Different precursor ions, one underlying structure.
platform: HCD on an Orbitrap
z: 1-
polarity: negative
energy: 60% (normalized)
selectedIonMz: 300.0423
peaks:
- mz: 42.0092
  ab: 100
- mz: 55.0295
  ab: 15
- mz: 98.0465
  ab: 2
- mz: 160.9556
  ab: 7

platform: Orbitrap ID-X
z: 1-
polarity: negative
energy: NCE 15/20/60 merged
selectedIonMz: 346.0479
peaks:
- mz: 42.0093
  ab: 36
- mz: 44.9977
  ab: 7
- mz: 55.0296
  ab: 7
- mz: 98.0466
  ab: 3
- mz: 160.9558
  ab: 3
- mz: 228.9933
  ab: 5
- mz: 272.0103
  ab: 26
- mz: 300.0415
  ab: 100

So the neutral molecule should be 301.0496 from 300.0423 as [M-H]-, 301.0497 from 346.0479 as [M+HCOO]-.
{"formula": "C11H13Cl2N5O", "smiles": "CCOc1c(Cl)cc(Cl)cc1CNc1nnnn1C"}
